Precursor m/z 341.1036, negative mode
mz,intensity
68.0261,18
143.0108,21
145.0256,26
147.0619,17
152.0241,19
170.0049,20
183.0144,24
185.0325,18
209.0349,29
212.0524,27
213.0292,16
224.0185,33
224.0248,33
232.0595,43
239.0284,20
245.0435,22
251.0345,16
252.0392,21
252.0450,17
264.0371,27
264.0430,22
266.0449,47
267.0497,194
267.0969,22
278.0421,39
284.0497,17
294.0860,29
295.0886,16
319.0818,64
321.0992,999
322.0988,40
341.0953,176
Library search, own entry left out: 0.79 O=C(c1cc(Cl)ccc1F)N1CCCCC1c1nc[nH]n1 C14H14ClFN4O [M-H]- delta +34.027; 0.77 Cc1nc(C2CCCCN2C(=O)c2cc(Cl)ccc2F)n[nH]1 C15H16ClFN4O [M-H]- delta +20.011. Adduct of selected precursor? [M-H]-. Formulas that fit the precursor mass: C15H14F4N4O (+1.5 ppm), C13H20F2O8 (-5.1 ppm), C17H15FN4O3 (-5.7 ppm); 83 CHNOPSFCl formulas within 10 ppm. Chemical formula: C15H14F4N4O. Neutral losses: FH (hydrogen fluoride) to 321.0992. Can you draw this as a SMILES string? O=C(c1cc(C(F)(F)F)ccc1F)N1CCCCC1c1nc[nH]n1. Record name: 1-[2-fluoro-5-(trifluoromethyl)benzoyl]-2-(1H-1,2,4-triazol-3-yl)piperidine. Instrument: Bruker timsTOF Pro 2. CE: 20/40/60 eV combined. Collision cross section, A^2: 240.6.
